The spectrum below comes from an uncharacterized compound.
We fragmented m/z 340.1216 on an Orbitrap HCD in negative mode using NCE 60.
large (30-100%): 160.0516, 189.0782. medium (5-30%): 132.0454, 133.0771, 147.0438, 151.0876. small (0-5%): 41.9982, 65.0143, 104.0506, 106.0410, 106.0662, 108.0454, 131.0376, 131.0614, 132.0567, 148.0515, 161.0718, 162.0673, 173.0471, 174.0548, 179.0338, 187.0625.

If [M-H]- is correct, the neutral compound is 340.1216 + 1.0073 = 341.1289 Da.
Mass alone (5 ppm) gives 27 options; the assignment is C17H16FN5O2, error +0.2 ppm, RDBE 12.
Can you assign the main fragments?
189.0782 C9H9N4O-, loss of C8H6FNO
162.0673 C8H8N3O-, loss of C9H7FN2O
160.0516 C8H6N3O-, loss of C9H9FN2O
147.0438 C7H5N3O-, loss of C10H10FN2O
133.0771 C8H9N2-, loss of C9H6FN3O2
132.0567 C7H6N3-, loss of C10H9FN2O2
132.0454 C8H6NO-, loss of C9H9FN4O
Substructure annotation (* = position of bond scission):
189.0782 *N1CCc2nc3cc[nH]n3c(=O)c2C1
132.0454 *C(=O)NCc1ccc(*)cc1
Everything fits O=C(NCc1ccc(F)cc1)N1CCc2nc3cc[nH]n3c(=O)c2C1, a C17H16FN5O2 molecule.
